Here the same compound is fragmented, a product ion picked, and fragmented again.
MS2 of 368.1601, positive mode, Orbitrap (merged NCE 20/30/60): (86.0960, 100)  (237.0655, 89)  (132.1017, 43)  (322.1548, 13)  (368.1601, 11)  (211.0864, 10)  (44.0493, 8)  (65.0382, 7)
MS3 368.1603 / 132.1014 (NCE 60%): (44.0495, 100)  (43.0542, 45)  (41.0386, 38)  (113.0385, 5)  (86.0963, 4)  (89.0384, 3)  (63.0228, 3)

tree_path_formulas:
C20H22N3O4+, minus C14H8N2O2 gives C6H14NO2+
Q: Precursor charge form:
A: [M+H]+
Q: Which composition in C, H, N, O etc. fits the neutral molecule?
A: C20H21N3O4
Q: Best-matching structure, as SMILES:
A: CC(C)CC(NC(=O)Nc1cccc(-c2nc3ccccc3o2)c1)C(=O)O
